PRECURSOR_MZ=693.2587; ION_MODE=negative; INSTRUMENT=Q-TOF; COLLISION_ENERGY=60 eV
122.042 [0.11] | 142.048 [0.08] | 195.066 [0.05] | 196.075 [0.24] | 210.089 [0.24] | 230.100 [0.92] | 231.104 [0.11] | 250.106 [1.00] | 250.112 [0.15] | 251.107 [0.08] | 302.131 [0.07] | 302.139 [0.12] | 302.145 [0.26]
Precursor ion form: [2M-H]-. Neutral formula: C16H20F3NO4. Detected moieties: carboxylic acid; methoxy; tertiary amine; benzene ring; piperidine; trifluoromethyl. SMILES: COc1cccc(C(C(=O)O)N2CCC(OC)(C(F)(F)F)CC2)c1. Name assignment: 2-[4-methoxy-4-(trifluoromethyl)piperidin-1-yl]-2-(3-methoxyphenyl)acetic acid.
